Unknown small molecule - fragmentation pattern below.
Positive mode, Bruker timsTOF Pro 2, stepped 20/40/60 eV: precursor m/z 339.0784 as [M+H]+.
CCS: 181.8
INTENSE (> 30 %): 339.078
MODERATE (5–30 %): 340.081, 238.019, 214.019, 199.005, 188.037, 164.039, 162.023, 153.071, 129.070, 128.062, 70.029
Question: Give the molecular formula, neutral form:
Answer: C15H16Cl2N4O
Question: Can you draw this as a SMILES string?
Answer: CCn1nncc1C(=O)N1CCc2cc(Cl)c(Cl)cc2C1C
